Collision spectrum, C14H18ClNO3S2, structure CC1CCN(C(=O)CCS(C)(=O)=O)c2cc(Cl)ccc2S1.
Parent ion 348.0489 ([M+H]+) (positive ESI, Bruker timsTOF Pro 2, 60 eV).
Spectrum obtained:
strong (>30%): 73.0292 128.0265 136.0224 137.0304 171.9993
medium (5-30%): 93.0578 108.0041 127.0176 130.9712 138.0105 157.9834 169.9816 214.0479
weak (<5%): 172.0767
